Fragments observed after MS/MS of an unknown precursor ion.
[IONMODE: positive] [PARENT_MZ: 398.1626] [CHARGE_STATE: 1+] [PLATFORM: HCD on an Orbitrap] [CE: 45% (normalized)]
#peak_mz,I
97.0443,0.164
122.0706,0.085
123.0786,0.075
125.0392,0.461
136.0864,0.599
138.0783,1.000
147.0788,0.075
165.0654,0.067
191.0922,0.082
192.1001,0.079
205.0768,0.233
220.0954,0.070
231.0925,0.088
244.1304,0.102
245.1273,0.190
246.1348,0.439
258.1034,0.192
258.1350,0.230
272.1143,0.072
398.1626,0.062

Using [M+H]+, the arithmetic 398.1626 - 1.0073 gives 397.1553 Da for M.
Accurate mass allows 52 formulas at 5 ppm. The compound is C20H20FN5O3 (+0.8 ppm, 13 rings plus double bonds).
Proposed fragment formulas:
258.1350 C13H16N5O+, loss of C7H5FO2
258.1034 C14H13FN3O+, loss of C6H8N2O2
246.1348 C12H16N5O+, loss of C8H5FO2
136.0864 C7H10N3+, loss of C13H11FN2O3
125.0392 C7H6FO+, loss of C13H15N5O2
122.0706 C6H8N3+, loss of C14H13FN2O3
97.0443 C6H6F+, loss of C14H15N5O3
Annotated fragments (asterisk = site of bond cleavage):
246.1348 *Nc1cc(C2CC2)nn1-c1nc(=O)c(C)c(C)[nH]1
125.0392 *COc1ccccc1F
122.0706 *Nc1cc(C2CC2)nn1*
97.0443 *c1ccccc1F
Output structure Cc1[nH]c(-n2nc(C3CC3)cc2NC(=O)COc2ccccc2F)nc(=O)c1C, formula C20H20FN5O3.
